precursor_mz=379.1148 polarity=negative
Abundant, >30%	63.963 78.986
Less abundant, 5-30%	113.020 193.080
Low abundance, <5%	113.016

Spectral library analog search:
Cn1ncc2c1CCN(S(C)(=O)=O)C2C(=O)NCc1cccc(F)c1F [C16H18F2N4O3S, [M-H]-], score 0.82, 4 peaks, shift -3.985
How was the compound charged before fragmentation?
[M+HCOO]-
What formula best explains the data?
C14H20F2N2O3S
Does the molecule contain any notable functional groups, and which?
sulfone, urea, benzene ring, aryl fluoride
Canonical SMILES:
CCC(NC(=O)NCCCS(C)(=O)=O)c1cc(F)ccc1F
MS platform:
Bruker timsTOF Pro 2
CE:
40 eV
Collision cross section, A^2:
184.7
